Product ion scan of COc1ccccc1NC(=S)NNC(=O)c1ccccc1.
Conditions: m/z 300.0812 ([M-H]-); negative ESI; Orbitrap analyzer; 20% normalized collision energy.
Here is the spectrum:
126.0111 0.109 | 135.0561 1.000 [C7H7N2O-] | 147.0560 0.032 | 163.0333 0.067 [C8H7N2S-] | 266.0934 0.249 | 300.0813 0.059 [C15H14N3O2S-]
